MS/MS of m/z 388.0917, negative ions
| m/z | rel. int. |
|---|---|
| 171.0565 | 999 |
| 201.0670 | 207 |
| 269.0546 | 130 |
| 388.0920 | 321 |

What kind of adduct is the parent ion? [M-H]-. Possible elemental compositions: C19H14F3N3O3 (+0.6 ppm), C18H22Cl2FNO3 (+7.5 ppm), C17H22F2NO3PS (-9.3 ppm); 155 CHNOPSFCl formulas within 10 ppm. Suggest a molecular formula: C19H14F3N3O3. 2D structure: c1(CNC(=O)c2ccc(=O)n(-c3ccccc3)n2)ccc(OC(F)F)c(F)c1. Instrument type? Bruker timsTOF Pro 2. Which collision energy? 20 eV. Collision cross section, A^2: 193.5.
